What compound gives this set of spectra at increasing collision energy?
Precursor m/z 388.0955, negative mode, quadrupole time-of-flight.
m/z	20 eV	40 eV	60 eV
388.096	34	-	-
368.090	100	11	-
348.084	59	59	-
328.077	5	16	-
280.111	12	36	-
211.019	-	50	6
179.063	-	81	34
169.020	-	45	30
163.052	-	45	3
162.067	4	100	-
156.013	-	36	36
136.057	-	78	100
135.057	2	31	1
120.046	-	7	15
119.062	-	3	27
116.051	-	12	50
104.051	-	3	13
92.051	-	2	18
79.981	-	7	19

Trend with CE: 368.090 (C16H16F2N3O3S-) dominant early, 136.057 (C8H7FN-) dominant late.
1. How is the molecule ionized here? [M-H]-
2. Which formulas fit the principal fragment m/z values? 368.090 C16H16F2N3O3S-; 348.084 C16H15FN3O3S-; 328.077 C16H14N3O3S-; 156.013 C6H6NO2S-; 136.057 C8H7FN-; 135.057 C7H7N2O-; 120.046 C7H6NO-; 119.062 C7H7N2-
3. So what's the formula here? C16H18F3N3O3S
4. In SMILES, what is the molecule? Cc1cc(C(=O)NCc2ccc(S(N)(=O)=O)cc2)c(C)n1CC(F)(F)F
